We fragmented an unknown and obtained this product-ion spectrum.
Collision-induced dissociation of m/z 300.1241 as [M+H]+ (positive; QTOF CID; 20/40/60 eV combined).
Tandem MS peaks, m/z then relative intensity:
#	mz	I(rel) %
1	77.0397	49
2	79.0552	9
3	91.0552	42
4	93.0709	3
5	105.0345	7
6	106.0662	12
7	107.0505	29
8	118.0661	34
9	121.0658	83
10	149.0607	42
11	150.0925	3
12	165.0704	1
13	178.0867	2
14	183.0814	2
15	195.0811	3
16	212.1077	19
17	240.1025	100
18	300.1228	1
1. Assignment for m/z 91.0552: C7H7+
2. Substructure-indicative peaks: 91.0552 = benzyl/tropylium; 77.0397 = phenyl
3. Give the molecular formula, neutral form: C17H17NO4
4. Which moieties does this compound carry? ester, amide, methoxy, benzene ring
5. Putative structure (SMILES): COC(=O)C(NC(=O)COc1ccccc1)c1ccccc1
